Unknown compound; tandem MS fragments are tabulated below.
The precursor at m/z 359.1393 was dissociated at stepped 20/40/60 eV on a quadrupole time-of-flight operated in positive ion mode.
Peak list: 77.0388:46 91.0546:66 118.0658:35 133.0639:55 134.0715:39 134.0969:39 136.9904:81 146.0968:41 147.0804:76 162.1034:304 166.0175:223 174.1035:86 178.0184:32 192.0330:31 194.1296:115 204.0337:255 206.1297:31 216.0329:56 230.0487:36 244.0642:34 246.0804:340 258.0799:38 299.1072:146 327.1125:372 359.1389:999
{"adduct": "[M+H]+", "neutral_mass": "358.1309", "precursor_ion": "C17H20ClN6O+", "fragments": "327.1125 C16H16ClN6+, 246.0804 C13H13ClN3+, 204.0337 C10H7ClN3+, 194.1296 C10H16N3O+, 166.0175 C7H5ClN3+, 162.1034 C9H12N3+, 136.9904 C6H2ClN2+, 91.0546 C7H7+", "neutral_losses": "CH4O (methanol) to 327.1125", "formula": "C17H19ClN6O", "rdbe": "11", "groups": "methoxy; nitrile; pyridine; pyrrolidine; aryl chloride", "smiles": "C1CC1C1CN(c2ncc(C#N)cc2Cl)CC1c1nc(COC)n[nH]1"}
